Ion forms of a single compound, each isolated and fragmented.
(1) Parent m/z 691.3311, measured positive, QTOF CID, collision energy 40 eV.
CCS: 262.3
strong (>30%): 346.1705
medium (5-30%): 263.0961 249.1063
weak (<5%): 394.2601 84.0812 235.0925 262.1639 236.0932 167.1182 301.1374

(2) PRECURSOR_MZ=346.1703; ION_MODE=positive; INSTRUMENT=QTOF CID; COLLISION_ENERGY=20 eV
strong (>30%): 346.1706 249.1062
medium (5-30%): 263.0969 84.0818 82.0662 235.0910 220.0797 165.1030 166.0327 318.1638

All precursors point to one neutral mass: 345.1619 from 691.3311 as [2M+H]+; 345.1630 from 346.1703 as [M+H]+.
1. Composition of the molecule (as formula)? C17H23N5OS
2. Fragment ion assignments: from the [2M+H]+ precursor, 346.1705 C17H24N5OS+, 263.0961 C12H15N4OS+, 84.0812 C5H10N+
3. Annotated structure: Cc1c(C(=O)N2CCCC2c2ccsc2)nnn1C1CCNCC1
